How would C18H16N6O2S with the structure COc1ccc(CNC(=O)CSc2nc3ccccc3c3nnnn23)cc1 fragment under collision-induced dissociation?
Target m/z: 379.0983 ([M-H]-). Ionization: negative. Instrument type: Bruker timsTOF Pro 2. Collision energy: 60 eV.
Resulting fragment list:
118.030|1.000 "C7H4NO-"
142.041|0.696
156.044|0.472
147.015|0.309 "C8H5NS-"
233.072|0.274
141.046|0.134
173.019|0.121
146.007|0.105 "C8H4NS-"
160.023|0.084 "C9H6NS-"
102.034|0.076 "C7H4N-"
172.008|0.066
115.030|0.063
116.050|0.058 "C8H6N-"
145.040|0.041
117.045|0.035
232.063|0.030
72.975|0.027 "C2HOS-"
114.035|0.023 "C8H4N-"
